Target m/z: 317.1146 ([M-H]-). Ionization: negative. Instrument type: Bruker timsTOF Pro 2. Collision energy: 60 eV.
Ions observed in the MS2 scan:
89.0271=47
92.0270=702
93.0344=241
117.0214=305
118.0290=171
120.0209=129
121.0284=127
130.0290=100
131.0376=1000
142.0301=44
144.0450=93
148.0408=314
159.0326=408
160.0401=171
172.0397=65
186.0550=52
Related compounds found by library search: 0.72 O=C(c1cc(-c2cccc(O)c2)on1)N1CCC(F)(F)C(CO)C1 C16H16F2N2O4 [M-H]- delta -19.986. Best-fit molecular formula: C16H18N2O5. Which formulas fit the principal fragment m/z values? 160.0401 C9H6NO2-; 159.0326 C9H5NO2-; 148.0408 C8H6NO2-; 144.0450 C9H6NO-; 131.0376 C8H5NO-; 130.0290 C8H4NO-; 93.0344 C6H5O-; 92.0270 C6H4O-. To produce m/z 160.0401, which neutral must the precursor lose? C7H11NO3. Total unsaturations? 9. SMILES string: COc1ccc(-c2cnc(CN3CCOCC3C(=O)O)o2)cc1.
